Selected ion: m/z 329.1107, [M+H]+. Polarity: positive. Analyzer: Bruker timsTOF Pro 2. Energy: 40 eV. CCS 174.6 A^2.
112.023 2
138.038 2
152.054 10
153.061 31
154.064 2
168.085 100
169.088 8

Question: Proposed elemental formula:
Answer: C13H20N4O2S2
Question: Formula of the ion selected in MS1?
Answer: C13H21N4O2S2+
Question: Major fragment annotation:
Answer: 168.085 C9H14NS+, 153.061 C8H11NS+, 152.054 C8H10NS+
Question: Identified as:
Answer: N-[1-(4-tert-butyl-1,3-thiazol-2-yl)ethyl]-1-methyl-1H-pyrazole-4-sulfonamide
Question: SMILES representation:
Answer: CC(NS(=O)(=O)c1cnn(C)c1)c1nc(C(C)(C)C)cs1
